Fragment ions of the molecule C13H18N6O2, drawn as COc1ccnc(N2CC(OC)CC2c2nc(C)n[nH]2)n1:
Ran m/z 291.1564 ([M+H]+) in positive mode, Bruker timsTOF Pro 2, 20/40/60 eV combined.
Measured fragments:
(78.034,0.027) "C5H4N+";(84.056,0.026) "C3H6N3+";(92.037,0.021) "C5H4N2+";(93.045,0.025) "C5H5N2+";(107.059,0.218) "C6H7N2+";(109.040,0.099) "C5H5N2O+";(113.071,0.028);(122.072,0.025) "C6H8N3+";(126.067,0.042) "C5H8N3O+";(134.072,0.221) "C7H8N3+";(135.043,0.025);(144.056,0.032) "C8H6N3+";(150.067,0.475) "C7H8N3O+";(176.082,0.192) "C9H10N3O+";(182.093,0.286) "C8H12N3O2+";(208.109,0.084) "C10H14N3O2+";(259.131,0.083) "C12H15N6O+";(291.157,1.000) "C13H19N6O2+"
